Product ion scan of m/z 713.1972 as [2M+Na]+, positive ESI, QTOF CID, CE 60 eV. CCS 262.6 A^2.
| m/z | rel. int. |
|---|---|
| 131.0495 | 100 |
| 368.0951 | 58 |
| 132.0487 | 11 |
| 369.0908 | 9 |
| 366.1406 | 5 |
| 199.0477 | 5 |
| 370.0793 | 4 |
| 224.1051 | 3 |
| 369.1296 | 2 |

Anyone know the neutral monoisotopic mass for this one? 345.1035
Molecular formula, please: C18H19NO4S
Tentative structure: COCCc1ccc(S(=O)(=O)NCc2cc3ccccc3o2)cc1
